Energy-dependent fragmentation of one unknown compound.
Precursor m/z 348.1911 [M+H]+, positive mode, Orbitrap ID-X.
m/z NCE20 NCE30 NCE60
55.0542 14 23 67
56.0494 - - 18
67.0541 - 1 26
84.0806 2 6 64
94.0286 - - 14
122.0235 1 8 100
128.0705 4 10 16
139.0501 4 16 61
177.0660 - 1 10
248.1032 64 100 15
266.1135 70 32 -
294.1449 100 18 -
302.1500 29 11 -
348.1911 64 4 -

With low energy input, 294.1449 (C14H20N3O4+) is the prominent product ion; with high energy input, 122.0235 (C6H4NO2+) is.
Formula: C18H25N3O4
Smiles: CCOC(=O)N1CCC(NC(=O)c2ccnc(OCC3CC3)c2)CC1
